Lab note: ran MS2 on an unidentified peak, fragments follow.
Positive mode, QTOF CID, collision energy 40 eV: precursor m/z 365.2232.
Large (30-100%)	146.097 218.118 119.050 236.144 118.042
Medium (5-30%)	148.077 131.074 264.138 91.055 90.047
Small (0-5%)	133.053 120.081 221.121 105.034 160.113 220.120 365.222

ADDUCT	[M+H]+
NEUTRAL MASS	364.2151
PRECURSOR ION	C23H29N2O2+
FRAGMENTS	264.138 C18H18NO+; 236.144 C17H18N+; 218.118 C13H16NO2+; 148.077 C9H10NO+; 146.097 C10H12N+; 131.074 C9H9N+; 119.050 C8H7O+; 118.042 C8H6O+
DIAGNOSTIC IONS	91.055 = benzyl/tropylium
FORMULA	C23H28N2O2
RDBE	11
GROUPS	amide; benzene ring
SMILES	Cc1cc2c(cc1C)N(C(=O)c1ccc(CN(C)C(=O)C(C)C)cc1)CC2
